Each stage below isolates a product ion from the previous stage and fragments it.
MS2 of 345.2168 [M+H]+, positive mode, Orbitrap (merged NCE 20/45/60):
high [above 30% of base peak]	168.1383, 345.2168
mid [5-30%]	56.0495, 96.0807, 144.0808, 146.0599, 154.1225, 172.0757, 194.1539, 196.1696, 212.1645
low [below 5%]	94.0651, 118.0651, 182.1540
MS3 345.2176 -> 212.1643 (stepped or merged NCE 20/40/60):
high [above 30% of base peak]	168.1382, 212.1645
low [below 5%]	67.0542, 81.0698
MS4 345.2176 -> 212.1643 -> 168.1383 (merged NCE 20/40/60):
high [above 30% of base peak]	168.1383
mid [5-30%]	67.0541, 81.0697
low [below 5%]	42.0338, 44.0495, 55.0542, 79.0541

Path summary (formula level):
C20H29N2O3+ -(C8H7NO)-> C12H22NO2+ -(C2H4O)-> C10H18NO+
Determine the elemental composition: C20H28N2O3. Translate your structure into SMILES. OC(COc1ccc2cc[nH]c2c1)CN1CCC2(CCOCC2)CC1.
